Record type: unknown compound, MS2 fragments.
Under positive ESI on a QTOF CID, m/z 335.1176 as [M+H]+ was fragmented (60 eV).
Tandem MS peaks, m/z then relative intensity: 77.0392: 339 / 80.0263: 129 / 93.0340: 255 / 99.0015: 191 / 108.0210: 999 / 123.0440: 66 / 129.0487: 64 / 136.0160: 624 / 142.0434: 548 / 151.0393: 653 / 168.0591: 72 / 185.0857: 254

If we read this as [M+H]+, the neutral should be 335.1176 - 1.0073 = 334.1103 Da.
Elemental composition C15H18N4O3S (+1.1 ppm, RDBE 9), picked from 76 formulas within 10 ppm.
Proposed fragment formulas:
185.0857 C7H13N4S+, loss of C8H6O3
151.0393 C8H7O3+, loss of C7H12N4S
142.0434 C5H8N3S+, loss of C10H11NO3
93.0340 C6H5O+, loss of C9H14N4O2S
77.0392 C6H5+, loss of C9H14N4O3S; phenyl
The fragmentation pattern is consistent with COc1cccc(C(=O)N2CCN(c3nnc(C)s3)CC2)c1O, formula C15H18N4O3S.
